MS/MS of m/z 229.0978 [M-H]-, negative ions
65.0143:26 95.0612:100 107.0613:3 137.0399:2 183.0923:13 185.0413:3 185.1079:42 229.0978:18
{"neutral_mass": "230.1055", "formula": "C13H14N2O2", "fragments": "185.1079 C12H13N2-; 183.0923 C12H11N2-; 95.0612 C5H7N2-", "rdbe": "8", "smiles": "Cc1cc(C)n(Cc2cccc(C(=O)O)c2)n1", "instrument": "Orbitrap ID-X, MSn scans merged into one pseudo-MS2", "collision_energy": "merged NCE 20/30/40/60"}
